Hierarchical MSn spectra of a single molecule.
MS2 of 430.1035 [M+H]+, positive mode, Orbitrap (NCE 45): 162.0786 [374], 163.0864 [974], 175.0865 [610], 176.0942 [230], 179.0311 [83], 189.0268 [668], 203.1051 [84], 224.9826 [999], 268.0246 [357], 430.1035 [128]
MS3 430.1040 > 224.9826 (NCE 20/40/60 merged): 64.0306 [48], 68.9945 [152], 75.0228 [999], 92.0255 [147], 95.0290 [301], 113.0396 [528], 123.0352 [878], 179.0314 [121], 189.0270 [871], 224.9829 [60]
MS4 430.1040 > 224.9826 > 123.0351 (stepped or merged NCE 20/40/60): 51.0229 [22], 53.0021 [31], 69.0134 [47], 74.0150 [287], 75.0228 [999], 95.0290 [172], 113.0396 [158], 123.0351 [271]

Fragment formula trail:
C18H19F3N3O4S+ -(C11H15N3O)-> C7H4F3O3S+
1. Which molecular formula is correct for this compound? C18H18F3N3O4S
2. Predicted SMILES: Cc1nn(CCNS(=O)(=O)c2ccc(OC(F)(F)F)cc2)c(C)c1-c1ccco1
